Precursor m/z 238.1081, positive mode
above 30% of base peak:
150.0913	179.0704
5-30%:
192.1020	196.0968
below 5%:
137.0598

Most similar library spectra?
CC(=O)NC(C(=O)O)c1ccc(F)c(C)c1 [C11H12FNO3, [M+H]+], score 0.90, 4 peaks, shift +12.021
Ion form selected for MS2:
[M+H]+
Which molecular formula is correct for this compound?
C12H15NO4
Give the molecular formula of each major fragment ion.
192.1020 C11H14NO2+, 179.0704 C10H11O3+, 150.0913 C9H12NO+
Proper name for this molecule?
2-acetamido-3-(4-methoxyphenyl)propanoic Acid
Top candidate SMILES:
COc1ccc(CC(NC(C)=O)C(=O)O)cc1
Instrument:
Orbitrap ID-X
Which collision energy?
20% (normalized)
